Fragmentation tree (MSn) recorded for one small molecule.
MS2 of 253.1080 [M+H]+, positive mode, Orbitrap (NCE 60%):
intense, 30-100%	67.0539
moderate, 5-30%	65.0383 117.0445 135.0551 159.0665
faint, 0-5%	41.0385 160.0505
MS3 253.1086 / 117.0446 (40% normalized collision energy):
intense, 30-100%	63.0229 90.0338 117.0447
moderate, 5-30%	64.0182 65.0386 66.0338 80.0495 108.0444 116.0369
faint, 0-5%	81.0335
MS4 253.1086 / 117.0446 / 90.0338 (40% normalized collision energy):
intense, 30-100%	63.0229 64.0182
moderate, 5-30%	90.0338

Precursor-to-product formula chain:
C14H13N4O+, minus C7H8N2O gives C7H5N2+, minus CHN gives C6H4N+
Q: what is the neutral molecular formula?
C14H12N4O
Structure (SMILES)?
C1=CCC(c2nc(-c3nccc4[nH]ccc34)no2)C1
